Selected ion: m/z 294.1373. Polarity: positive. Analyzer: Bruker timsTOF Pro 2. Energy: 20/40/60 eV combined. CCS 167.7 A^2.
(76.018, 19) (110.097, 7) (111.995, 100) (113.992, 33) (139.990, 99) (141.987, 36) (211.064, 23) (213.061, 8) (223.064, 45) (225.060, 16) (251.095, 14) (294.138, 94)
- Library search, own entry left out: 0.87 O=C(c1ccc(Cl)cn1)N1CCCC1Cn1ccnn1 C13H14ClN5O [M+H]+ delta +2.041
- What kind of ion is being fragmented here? [M+H]+
- Which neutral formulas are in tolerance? C15H20ClN3O (+1.8 ppm), C16H15N5O (+8.1 ppm), C8H16F5N5O (+8.6 ppm), C12H24ClN3OS (-9.7 ppm); 25 CHNOPSFCl formulas within 10 ppm
- Composition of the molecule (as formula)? C15H20ClN3O
- Predicted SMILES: CC1CN(C(=O)c2cncc(Cl)c2)CCN(C2CC2)C1
